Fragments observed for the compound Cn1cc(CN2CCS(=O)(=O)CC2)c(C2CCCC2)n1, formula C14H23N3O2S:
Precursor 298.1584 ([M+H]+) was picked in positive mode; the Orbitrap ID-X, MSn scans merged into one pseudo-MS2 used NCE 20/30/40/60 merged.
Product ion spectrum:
# SHORT (0-5%)
41.039 [C3H5+], 42.034 [C2H4N+], 56.049 [C3H6N+], 65.038 [C5H5+], 68.049 [C4H6N+], 148.043 [C5H10NO2S+]
# MEDIUM (5-30%)
97.076 [C5H9N2+], 298.159 [C14H24N3O2S+]
# TALL (30-100%)
67.054 [C5H7+], 109.076 [C6H9N2+], 163.123 [C10H15N2+]
